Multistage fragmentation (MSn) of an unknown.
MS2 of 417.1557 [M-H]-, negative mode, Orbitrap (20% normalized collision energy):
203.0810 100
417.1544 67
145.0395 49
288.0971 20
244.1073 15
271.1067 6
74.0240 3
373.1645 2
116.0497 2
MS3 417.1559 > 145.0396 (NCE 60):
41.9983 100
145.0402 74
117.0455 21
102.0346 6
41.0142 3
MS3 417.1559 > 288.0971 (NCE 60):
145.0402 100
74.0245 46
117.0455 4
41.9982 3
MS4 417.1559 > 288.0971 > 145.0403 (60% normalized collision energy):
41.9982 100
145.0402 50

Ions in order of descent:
C23H21N4O4- -(C9H7N)-> C14H14N3O4- -(C6H9NO3)-> C8H5N2O-
Formula	C23H22N4O4
Smiles	O=C(CCCn1cnc2ccccc2c1=O)NC(Cc1c[nH]c2ccccc12)C(=O)O
